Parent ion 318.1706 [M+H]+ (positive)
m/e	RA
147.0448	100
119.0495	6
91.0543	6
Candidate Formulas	C11H23N7O2S (-0.2 ppm), C18H23NO4 (+1.9 ppm), C12H24N5O3P (+5.2 ppm), C19H24FNS (+6.2 ppm); 26 CHNOPSFCl formulas within 10 ppm
Formula	C18H23NO4
Fragments	147.0448 C9H7O2+, 119.0495 C8H7O+, 91.0543 C7H7+
Diagnostic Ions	91.0543 = benzyl/tropylium
Smiles	CCOC(=O)C1(NC(=O)c2ccc3c(c2)CCO3)CCCCC1
Instrument	Bruker timsTOF Pro 2
Collision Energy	40 eV
Ccs	176.1
